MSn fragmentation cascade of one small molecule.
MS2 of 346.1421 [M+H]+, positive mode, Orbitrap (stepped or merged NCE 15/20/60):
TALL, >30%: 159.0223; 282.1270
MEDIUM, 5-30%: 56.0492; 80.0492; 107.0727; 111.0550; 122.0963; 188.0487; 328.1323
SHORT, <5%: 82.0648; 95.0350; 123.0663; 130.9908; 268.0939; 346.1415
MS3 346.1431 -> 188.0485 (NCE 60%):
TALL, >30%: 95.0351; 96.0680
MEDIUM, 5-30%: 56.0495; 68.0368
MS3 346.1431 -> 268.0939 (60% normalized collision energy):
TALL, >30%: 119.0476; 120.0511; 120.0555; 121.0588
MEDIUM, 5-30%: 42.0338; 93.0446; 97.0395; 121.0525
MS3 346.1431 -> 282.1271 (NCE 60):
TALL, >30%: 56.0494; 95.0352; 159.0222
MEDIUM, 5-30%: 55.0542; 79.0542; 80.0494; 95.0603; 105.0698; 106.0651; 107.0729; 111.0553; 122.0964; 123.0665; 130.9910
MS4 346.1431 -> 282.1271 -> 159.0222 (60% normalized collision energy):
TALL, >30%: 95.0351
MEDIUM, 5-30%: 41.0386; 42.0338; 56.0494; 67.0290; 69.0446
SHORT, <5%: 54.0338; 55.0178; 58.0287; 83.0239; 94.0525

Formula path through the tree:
C14H24N3O5S+ -(C8H14O3)-> C6H10N3O2S+
C14H24N3O5S+ -(CH4O3)-> C13H20N3O2S+ -(C8H13N)-> C5H7N2O2S+
1. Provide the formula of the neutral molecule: C14H23N3O5S
2. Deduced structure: CCn1cc(S(=O)(=O)N2CCC(O)(C(C)(C)C(=O)O)CC2)cn1
